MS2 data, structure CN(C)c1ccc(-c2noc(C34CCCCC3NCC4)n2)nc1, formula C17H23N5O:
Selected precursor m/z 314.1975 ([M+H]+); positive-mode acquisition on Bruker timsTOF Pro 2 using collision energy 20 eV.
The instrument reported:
124.1127 61
148.0876 4
152.1075 3
163.0984 32
164.0823 3
191.0932 20
314.1981 100
